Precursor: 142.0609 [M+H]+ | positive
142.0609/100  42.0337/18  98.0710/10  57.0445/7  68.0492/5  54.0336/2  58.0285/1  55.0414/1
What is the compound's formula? C5H7N3O2
Putative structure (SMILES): Cc1nnn(C)c1C(=O)O
Which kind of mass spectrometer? Orbitrap ID-X
Which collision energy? NCE 20/45/60 merged
